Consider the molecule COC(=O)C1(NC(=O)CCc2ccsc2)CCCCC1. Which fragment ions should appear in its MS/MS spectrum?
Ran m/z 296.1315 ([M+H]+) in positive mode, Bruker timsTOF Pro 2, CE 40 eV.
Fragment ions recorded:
Large (over 30%): m/z 98.0967 [C6H12N+]
Medium (5 to 30%): m/z 81.0698 [C6H9+],97.0109 [C5H5S+],111.0268 [C6H7S+],141.0915 [C8H13O2+]
Small (up to 5%): m/z 109.0652 [C7H9O+],158.1180 [C8H16NO2+]
Ion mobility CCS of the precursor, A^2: 161.9
